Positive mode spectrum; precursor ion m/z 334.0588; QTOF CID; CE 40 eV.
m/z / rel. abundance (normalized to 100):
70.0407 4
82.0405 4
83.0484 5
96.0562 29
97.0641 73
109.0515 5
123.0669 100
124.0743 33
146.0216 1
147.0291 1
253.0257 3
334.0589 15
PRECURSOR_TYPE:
[M+H]+
Calculate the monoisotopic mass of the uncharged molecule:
333.0507
Ion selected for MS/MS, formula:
C11H11F3N5O2S+
Top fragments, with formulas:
123.0669 C5H7N4+, 82.0405 C3H4N3+, 70.0407 C2H4N3+
What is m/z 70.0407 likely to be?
C2H4N3+
What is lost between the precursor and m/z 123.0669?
C6H4F3NO2S
Which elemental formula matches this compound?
C11H10F3N5O2S
Determine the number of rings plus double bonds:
8
What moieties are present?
sulfonamide; pyridine; trifluoromethyl
Connectivity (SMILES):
O=S(=O)(c1ccc(C(F)(F)F)nc1)N1CCn2cnnc2C1
Compound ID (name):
5-{5H,6H,7H,8H-[1,2,4]triazolo[4,3-a]pyrazine-7-sulfonyl}-2-(trifluoromethyl)pyridine
